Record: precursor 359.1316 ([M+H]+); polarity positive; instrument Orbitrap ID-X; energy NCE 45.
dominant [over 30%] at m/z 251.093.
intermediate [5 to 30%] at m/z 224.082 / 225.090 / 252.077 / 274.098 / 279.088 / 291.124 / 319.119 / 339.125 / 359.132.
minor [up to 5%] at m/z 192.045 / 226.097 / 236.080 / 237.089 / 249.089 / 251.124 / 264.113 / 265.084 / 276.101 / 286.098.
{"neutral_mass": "358.1241", "fragments": "339.125 C18H16FN4O2+; 319.119 C18H15N4O2+; 291.124 C17H15N4O+; 251.093 C14H11N4O+; 224.082 C13H10N3O+", "formula": "C18H16F2N4O2", "groups": "amide, benzene ring, pyridine, imidazole", "smiles": "Cn1c(=O)[nH]c2ncc(-c3cccc(C(=O)NC4(C(F)F)CC4)c3)cc21", "name": "N-[1-(difluoromethyl)cyclopropyl]-3-{1-methyl-2-oxo-1H,2H,3H-imidazo[4,5-b]pyridin-6-yl}benzamide"}
